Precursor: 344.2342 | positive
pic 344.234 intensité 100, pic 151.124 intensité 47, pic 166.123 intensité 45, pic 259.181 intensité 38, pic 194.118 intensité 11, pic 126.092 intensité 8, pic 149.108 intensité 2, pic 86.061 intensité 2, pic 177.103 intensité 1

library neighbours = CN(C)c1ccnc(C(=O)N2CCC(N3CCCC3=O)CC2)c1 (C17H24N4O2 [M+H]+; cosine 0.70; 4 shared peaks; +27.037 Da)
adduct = [M+H]+
candidate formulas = C12H31ClFN7O (+1.9 ppm), C19H34ClNO2 (-2.6 ppm), C20H29N3O2 (+2.8 ppm), C10H27F2N9O2 (+3.9 ppm), C17H33N3O2S (-7.1 ppm); 20 CHNOPSFCl formulas within 10 ppm
formula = C20H29N3O2
fragments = 259.181 C16H23N2O+; 194.118 C11H16NO2+; 166.123 C10H16NO+; 151.124 C9H15N2+; 126.092 C7H12NO+
smiles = Cc1c(NC(=O)C2CCC(NC(=O)C3CC3)CC2)cccc1N(C)C
name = 4-cyclopropaneamido-N-[3-(dimethylamino)-2-methylphenyl]cyclohexane-1-carboxamide
instrument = Bruker timsTOF Pro 2
collision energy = 20 eV
ccs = 200.9
